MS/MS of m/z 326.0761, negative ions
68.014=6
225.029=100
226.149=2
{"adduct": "[M-H]-", "formula": "C14H12F3N3O3", "fragments": "225.029 C10H4F3N2O-; 68.014 C3H2NO-", "smiles": "CC(=O)N1CC(O)CC1c1nc(-c2cc(F)c(F)c(F)c2)no1", "instrument": "Bruker timsTOF Pro 2", "collision_energy": "40 eV", "ccs": "170.3"}
